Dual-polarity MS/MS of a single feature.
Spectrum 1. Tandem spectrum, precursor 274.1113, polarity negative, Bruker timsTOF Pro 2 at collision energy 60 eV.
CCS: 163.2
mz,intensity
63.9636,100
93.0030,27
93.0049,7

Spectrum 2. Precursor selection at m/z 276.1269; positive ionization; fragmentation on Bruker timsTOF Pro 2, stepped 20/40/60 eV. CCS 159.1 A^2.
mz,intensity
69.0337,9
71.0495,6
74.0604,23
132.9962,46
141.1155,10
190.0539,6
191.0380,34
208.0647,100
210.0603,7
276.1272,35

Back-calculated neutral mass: 275.1186 from 274.1113 as [M-H]-, 275.1196 from 276.1269 as [M+H]+.
formula	C12H21NO4S
fragments	from the [M+H]+ precursor, 208.0647 C7H14NO4S+, 191.0380 C7H11O4S+, 141.1155 C8H15NO+, 132.9962 C4H5O3S+, 74.0604 C3H8NO+
smiles	CC(C(=O)NC1CCCC1)S(=O)(=O)C1CCOC1
name	N-cyclopentyl-2-(oxolane-3-sulfonyl)propanamide
